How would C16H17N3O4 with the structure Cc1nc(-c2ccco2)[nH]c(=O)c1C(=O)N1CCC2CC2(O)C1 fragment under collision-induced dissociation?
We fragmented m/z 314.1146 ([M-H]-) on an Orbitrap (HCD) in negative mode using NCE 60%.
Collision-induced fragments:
m/z | abundance | annotation
---: | ---: | ---:
147.0558 | 100 | C8H7N2O-
146.0479 | 67 | C8H6N2O-
175.0506 | 53 | C9H7N2O2-
92.0136 | 48 | C5H2NO-
201.0299 | 42 | C10H5N2O3-
94.0293 | 39 | C5H4NO-
41.9981 | 38 | CNO-
213.0537 | 37 | C11H7N3O2-
145.0401 | 21 | C8H5N2O-
65.9980 | 21 | 
240.0772 | 17 | C13H10N3O2-
173.0350 | 17 | C9H5N2O2-
188.0585 | 15 | 
159.0556 | 14 | C9H7N2O-
64.0187 | 14 | C4H2N-
214.0615 | 12 | C11H8N3O2-
